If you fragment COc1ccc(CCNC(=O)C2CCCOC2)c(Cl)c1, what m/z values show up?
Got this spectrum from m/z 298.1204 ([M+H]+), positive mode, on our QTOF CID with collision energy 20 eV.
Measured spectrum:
> 30 %: 169.042 186.069 298.122
5–30 %: 85.066 113.060
CCS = 165.6
